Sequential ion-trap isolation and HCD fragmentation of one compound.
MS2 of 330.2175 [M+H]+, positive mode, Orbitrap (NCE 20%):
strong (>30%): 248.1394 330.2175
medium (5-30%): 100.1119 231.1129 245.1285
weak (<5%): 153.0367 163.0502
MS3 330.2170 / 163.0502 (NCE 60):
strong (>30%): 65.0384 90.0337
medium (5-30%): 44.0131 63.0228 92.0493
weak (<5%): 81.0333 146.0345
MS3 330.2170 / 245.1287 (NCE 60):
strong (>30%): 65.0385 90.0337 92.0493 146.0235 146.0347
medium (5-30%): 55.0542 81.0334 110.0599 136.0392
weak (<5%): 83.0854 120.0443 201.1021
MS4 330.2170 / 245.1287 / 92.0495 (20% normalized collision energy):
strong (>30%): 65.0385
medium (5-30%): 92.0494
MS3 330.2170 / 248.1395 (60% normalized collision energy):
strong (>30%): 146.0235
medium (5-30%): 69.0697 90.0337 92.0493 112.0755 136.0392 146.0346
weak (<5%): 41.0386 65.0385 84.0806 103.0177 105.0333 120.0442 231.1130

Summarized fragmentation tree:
C19H28N3O2+, minus C11H21N gives C8H7N2O2+
C19H28N3O2+, minus C5H11N gives C14H17N2O2+, minus C8H11NO2 gives C6H6N+
C19H28N3O2+, minus C6H10 gives C13H18N3O2+
1. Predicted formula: C19H27N3O2
2. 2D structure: O=C(Nc1cccc(C(=O)N2CCCCC2)c1)NC1CCCCC1
